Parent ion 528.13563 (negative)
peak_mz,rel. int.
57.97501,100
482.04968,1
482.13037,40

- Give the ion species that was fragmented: [M+HCOO]-
- Proposed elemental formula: C23H22FN5O4S
- Fragment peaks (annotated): 482.13037 C23H21FN5O4S-
- Losses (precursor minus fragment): CH2O2 (formic acid from the adduct) to 482.13037
- Which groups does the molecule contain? amide; methoxy; benzene ring; piperidine; aryl fluoride
- Compound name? 1-{5-[(4-FLUOROPHENYL)CARBAMOYL]-1,3,4-THIADIAZOLE-2-CARBONYL}-N-(4-METHOXYPHENYL)PIPERIDINE-4-CARBOXAMIDE
- What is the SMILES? COc1ccc(NC(=O)C2CCN(C(=O)c3nnc(C(=O)Nc4ccc(F)cc4)s3)CC2)cc1
- MS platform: Orbitrap ID-X
- CE: NCE 15%
